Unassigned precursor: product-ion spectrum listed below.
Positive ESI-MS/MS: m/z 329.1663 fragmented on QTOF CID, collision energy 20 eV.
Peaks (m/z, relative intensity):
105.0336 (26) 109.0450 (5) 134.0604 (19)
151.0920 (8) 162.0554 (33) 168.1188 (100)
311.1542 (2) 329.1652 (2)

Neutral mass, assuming [M+H]+: 329.1663 - 1.0073 = 328.1590 Da.
A 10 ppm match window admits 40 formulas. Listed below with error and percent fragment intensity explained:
C19H21FN2O2 +1.0 ppm, 100%
C16H22F2N2O3 -2.5 ppm, 99%
C14H22ClFN6 +3.6 ppm, 82%
C12H18F2N8O +5.7 ppm, 83%
C16H25FN2O2S -9.3 ppm, 99%
Coverage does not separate C19H21FN2O2 from C16H22F2N2O3; the formula is C19H21FN2O2 (+1.0 ppm, RDBE 10).
Fragment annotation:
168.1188 C10H15FN+, loss of C9H7NO2
162.0554 C9H8NO2+, loss of C10H14FN
151.0920 C10H12F+, loss of C9H10N2O2
134.0604 C8H8NO+, loss of C11H14FNO
109.0450 C7H6F+, loss of C12H16N2O2; fluorobenzyl
105.0336 C7H5O+, loss of C12H17FN2O; benzoyl
Observed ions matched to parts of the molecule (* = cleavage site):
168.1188 *NC(C)CCc1cccc(F)c1
162.0554 *C(=O)CNC(=O)c1ccccc1
151.0920 *C(C)CCc1cccc(F)c1
134.0604 *CNC(=O)c1ccccc1
Solution: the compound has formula C19H21FN2O2 and SMILES CC(CCc1cccc(F)c1)NC(=O)CNC(=O)c1ccccc1.
